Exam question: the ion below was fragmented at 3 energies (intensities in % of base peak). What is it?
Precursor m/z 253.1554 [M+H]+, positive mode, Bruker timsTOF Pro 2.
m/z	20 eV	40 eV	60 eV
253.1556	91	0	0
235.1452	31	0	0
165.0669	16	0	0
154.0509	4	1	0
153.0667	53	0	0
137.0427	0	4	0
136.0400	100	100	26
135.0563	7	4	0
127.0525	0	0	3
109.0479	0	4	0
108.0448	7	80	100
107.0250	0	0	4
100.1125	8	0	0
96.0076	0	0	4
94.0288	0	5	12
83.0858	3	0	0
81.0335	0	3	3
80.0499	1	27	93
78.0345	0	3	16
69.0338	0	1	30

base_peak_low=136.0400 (C7H6NO2+); base_peak_high=108.0448 (C6H6NO+)
Fragmentation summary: 235.1452 C13H19N2O2+; 165.0669 C8H9N2O2+; 153.0667 C7H9N2O2+; 136.0400 C7H6NO2+; 108.0448 C6H6NO+; 94.0288 C5H4NO+; 80.0499 C5H6N+; 78.0345 C5H4N+. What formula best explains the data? C13H20N2O3. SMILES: n1coc(C2CC2)c1C(=O)NC(CO)C(C)(C)C.
